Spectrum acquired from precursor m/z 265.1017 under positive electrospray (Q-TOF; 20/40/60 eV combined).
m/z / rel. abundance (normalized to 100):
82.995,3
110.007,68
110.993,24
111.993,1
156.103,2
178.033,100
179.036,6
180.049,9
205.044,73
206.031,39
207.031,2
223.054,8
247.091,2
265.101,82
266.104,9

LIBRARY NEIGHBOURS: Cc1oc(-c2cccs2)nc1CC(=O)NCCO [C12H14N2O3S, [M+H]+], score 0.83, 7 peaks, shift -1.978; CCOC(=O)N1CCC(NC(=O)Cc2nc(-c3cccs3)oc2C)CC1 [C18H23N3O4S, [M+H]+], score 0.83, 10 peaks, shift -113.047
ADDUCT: [M+H]+
NEUTRAL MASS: 264.0932
FORMULA: C13H16N2O2S
FRAGMENTS: 223.054 C10H11N2O2S+, 205.044 C10H9N2OS+, 180.049 C9H10NOS+, 178.033 C9H8NOS+, 82.995 C4H3S+
SMILES: Cc1oc(-c2ccsc2)nc1CC(=O)NC(C)C
NAME: 2-[5-methyl-2-(thiophen-3-yl)-1,3-oxazol-4-yl]-N-(propan-2-yl)acetamide
